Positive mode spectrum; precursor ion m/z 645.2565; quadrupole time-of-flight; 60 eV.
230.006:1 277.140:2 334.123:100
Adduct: [2M+Na]+
Formula: C16H19F2NO3
